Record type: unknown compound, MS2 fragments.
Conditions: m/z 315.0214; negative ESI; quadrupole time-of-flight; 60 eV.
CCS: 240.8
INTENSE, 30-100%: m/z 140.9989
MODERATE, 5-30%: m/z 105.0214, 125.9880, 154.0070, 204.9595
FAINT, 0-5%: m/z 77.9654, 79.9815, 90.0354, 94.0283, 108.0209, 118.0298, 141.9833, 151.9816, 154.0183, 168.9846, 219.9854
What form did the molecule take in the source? [M-H]-. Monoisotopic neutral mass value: 316.0285. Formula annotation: C12H13ClN2O4S. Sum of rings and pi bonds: 7. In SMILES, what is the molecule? S(=O)(=O)(NCCc1cnoc1)c1ccc(OC)c(Cl)c1.
